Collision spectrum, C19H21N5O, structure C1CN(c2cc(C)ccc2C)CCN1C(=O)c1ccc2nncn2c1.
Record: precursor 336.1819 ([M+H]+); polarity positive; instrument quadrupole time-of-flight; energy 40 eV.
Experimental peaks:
96.056:26 120.056:27[C6H6N3+] 134.097:10[C9H12N+] 146.036:8[C7H4N3O+] 148.051:100[C7H6N3O+] 161.108:8[C10H13N2+] 188.132:15[C12H16N2+] 189.138:12[C12H17N2+] 201.140:10[C13H17N2+] 215.094:7[C11H11N4O+] 253.134:37 336.182:10[C19H22N5O+]
Collision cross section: 194.2
